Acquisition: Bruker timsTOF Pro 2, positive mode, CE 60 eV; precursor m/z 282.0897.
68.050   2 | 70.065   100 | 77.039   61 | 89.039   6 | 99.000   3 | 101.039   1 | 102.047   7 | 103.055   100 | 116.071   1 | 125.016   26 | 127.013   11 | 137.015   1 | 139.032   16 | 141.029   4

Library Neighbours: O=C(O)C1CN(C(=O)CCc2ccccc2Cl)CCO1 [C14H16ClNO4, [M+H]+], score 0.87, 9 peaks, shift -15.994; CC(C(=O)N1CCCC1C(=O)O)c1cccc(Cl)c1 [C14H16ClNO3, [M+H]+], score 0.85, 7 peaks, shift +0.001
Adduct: [M+H]+
Neutral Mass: 281.0819
Formula: C14H16ClNO3
Fragments: 103.055 C8H7+, 77.039 C6H5+, 70.065 C4H8N+
Diagnostic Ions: 125.016 = chlorobenzyl; 77.039 = phenyl; 70.065 = pyrrolinium (proline/pyrrolidine immonium)
Smiles: O=C(O)C1CCCN1C(=O)CCc1cccc(Cl)c1
Name: (2R)-1-[3-(3-chlorophenyl)propanoyl]pyrrolidine-2-carboxylic acid
